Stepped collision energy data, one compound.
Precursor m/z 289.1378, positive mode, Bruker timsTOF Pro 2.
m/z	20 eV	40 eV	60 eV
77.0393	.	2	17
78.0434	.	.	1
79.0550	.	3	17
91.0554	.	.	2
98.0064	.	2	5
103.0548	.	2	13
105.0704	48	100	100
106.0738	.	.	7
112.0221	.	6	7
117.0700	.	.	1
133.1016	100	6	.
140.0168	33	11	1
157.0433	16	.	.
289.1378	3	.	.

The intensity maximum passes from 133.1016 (C10H13+) at low energy to 105.0704 (C8H9+) at high energy.
Selected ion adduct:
[M+H]+
Anyone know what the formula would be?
C16H20N2OS
Inferred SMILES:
c1(C)ccc(C(CC)NC(=O)CCc2nccs2)cc1
